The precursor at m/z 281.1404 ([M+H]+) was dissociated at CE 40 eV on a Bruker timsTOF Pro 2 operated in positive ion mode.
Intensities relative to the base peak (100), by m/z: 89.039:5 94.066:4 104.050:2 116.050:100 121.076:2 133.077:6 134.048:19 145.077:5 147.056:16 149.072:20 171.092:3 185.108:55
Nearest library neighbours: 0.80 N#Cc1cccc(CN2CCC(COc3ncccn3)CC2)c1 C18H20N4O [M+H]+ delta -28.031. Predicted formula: C16H16N4O. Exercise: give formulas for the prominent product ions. 185.108 C12H13N2+; 149.072 C8H9N2O+; 147.056 C8H7N2O+; 134.048 C7H6N2O+; 116.050 C8H6N+. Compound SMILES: N#Cc1ccccc1CN1CCCC1c1ccc(O)nn1.
